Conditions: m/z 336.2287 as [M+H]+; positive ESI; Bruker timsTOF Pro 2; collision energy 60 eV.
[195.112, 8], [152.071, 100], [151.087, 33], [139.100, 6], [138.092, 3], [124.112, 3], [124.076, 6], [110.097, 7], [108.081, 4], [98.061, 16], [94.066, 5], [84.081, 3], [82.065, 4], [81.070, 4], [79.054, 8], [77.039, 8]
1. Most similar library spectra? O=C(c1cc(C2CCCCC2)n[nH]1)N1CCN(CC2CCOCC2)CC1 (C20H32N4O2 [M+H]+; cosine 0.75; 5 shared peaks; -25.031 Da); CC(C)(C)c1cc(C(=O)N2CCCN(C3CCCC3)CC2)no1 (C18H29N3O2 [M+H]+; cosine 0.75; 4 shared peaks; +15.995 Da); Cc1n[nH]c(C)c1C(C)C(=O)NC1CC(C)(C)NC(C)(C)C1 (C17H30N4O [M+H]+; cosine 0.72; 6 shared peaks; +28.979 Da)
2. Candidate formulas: C18H29N3O3 (+1.6 ppm), C17H34ClNO3 (-3.9 ppm), C16H26FN7 (-5.8 ppm), C16H28F3N3O (+8.9 ppm), C13H27F2N7O (-9.2 ppm); 16 CHNOPSFCl formulas within 10 ppm
3. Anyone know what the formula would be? C18H29N3O3
4. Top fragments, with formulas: 195.112 C10H15N2O2+, 152.071 C8H10NO2+, 151.087 C8H11N2O+, 98.061 C5H8NO+, 79.054 C6H7+
5. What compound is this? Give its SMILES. CN(C)C1CCC2C(C1)OCCN2C(=O)c1cc(C(C)(C)C)on1
6. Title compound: 4-(5-tert-butyl-1,2-oxazole-3-carbonyl)-N,N-dimethyl-octahydro-2H-1,4-benzoxazin-7-amine
